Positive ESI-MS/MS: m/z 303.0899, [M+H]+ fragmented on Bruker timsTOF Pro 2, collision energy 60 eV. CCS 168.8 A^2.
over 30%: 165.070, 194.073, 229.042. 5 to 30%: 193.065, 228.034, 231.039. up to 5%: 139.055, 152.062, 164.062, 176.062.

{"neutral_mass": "302.0822", "precursor_ion": "C16H16ClN2O2+", "formula": "C16H15ClN2O2", "groups": "urea; benzene ring; aryl chloride", "smiles": "CN1C(=O)NC2CC1(C)Oc1c2cc(Cl)c2ccccc12"}
